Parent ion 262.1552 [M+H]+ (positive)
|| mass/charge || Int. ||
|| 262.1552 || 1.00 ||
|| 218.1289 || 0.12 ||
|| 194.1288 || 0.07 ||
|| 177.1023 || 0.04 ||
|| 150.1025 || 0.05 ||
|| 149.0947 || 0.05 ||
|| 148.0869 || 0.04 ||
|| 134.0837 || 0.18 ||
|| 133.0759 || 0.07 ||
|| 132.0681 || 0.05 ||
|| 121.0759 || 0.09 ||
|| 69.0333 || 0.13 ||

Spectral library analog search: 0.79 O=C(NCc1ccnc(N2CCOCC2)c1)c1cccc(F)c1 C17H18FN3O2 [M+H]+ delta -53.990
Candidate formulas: C14H19N3O2 (+0.8 ppm), C7H19N9S (-1.9 ppm), C11H20FN3O3 (-3.6 ppm), C9H20ClN7 (+4.0 ppm)
Based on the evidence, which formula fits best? C14H19N3O2
Annotated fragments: 218.1289 C12H16N3O+, 194.1288 C10H16N3O+, 134.0837 C8H10N2+, 121.0759 C7H9N2+, 69.0333 C4H5O+
Structure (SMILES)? O=C(NCc1ccnc(N2CCOCC2)c1)C1CC1
MS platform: Orbitrap ID-X
Energy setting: NCE 20/45/60 merged
